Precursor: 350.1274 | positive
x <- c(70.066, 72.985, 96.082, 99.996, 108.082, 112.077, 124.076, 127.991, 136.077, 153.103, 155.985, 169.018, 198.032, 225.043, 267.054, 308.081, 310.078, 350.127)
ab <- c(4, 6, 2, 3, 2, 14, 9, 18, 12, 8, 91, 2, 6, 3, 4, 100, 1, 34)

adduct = [M+H]+
formula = C17H20ClN3O3
precursor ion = C17H21ClN3O3+
fragments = 308.081 C14H15ClN3O3+, 155.985 C6H3ClNO2+, 127.991 C5H3ClNO+
groups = amide; pyridine; pyrrolidine; aryl chloride
smiles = Cc1cc(C2CCCN2C(=O)c2cnc(OC(C)C)c(Cl)c2)on1
instrument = Bruker timsTOF Pro 2
collision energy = stepped 20/40/60 eV
ccs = 259.7
